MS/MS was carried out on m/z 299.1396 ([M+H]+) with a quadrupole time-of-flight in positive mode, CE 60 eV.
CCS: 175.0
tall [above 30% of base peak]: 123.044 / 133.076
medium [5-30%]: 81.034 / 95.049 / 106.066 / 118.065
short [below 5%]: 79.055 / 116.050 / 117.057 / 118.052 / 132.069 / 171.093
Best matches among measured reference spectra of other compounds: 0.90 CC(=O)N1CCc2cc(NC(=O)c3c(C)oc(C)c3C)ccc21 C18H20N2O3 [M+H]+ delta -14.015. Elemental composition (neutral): C17H18N2O3. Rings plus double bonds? 10. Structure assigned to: N-(1-acetyl-2,3-dihydro-1H-indol-5-yl)-2,5-dimethylfuran-3-carboxamide. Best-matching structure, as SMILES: CC(=O)N1CCc2cc(NC(=O)c3cc(C)oc3C)ccc21.
